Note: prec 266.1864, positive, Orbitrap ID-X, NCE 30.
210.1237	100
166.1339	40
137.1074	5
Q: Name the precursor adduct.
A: [M+H]+
Q: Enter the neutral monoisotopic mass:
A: 265.1790
Q: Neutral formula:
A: C14H23N3O2
Q: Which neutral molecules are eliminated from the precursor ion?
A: C4H8 (butene) to 210.1237; C5H8O2 (a Boc group, as isobutene + CO2) to 166.1339
Q: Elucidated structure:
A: CC(C)c1n[nH]c2c1CN(C(=O)OC(C)(C)C)CC2
